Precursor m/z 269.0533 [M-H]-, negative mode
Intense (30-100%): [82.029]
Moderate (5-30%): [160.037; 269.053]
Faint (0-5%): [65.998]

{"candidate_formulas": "C9H16ClFN2O2S (+0.3 ppm), C11H20Cl2OS (-2.3 ppm), C7H12F2N4O3S (+2.8 ppm), C12H9F3N2O2 (-3.8 ppm); 17 CHNOPSFCl formulas within 5 ppm", "formula": "C12H9F3N2O2", "rdbe": "8", "groups": "amide, benzene ring, trifluoromethyl", "smiles": "Cc1oncc1C(=O)Nc1ccc(C(F)(F)F)cc1", "name": "leflunomide", "instrument": "Orbitrap ID-X", "collision_energy": "NCE 20"}
